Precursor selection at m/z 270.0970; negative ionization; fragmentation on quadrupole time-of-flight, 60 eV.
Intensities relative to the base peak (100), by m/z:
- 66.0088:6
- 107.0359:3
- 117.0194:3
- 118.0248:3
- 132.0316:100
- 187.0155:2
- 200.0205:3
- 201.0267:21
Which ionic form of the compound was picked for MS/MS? [M-H]-. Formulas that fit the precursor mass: C11H12F3N5 (-0.8 ppm), C10H19F2NO3S (-4.0 ppm), C10H20Cl2FN3 (+9.0 ppm); 21 CHNOPSFCl formulas within 10 ppm. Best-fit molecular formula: C11H12F3N5. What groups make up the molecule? imidazole; pyrimidine; trifluoromethyl. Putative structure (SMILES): FC(F)(F)c1nc(NC2CCCC2)c2nc[nH]c2n1.
